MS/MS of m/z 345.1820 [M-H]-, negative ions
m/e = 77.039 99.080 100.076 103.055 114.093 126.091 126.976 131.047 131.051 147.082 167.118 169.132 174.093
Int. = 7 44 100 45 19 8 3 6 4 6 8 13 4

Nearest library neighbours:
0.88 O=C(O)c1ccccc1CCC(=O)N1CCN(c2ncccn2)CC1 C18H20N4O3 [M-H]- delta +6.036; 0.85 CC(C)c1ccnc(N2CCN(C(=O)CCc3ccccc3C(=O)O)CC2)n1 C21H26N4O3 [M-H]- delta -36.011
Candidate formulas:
C19H26N2O4 (+0.1 ppm), C20H27FN2S (+4.0 ppm), C13H28F2N2O6 (-6.5 ppm), C11H27FN4O7 (+8.4 ppm); 39 CHNOPSFCl formulas within 10 ppm
Elemental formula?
C19H26N2O4
Ion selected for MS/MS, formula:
C19H25N2O4-
DBE:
8
Write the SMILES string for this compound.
CC(C)(C)C(=O)N1CCN(C(=O)CCc2ccccc2C(=O)O)CC1
Molecule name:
2-{3-[4-(2,2-dimethylpropanoyl)piperazin-1-yl]-3-oxopropyl}benzoic acid
Which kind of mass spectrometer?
Bruker timsTOF Pro 2
Collision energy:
60 eV
CCS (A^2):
190.2
